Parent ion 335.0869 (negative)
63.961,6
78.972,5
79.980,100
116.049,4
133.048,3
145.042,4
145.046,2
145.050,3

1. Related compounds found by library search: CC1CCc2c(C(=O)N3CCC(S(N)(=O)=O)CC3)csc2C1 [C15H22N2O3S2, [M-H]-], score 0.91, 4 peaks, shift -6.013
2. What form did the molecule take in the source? [M-H]-
3. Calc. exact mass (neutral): 336.0944
4. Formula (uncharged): C16H17FN2O3S
5. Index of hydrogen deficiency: 9
6. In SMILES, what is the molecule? NS(=O)(=O)C1CCCN(C(=O)c2ccc(F)c3ccccc23)C1
7. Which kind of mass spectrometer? Bruker timsTOF Pro 2
8. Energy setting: 40 eV
9. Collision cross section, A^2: 195.2
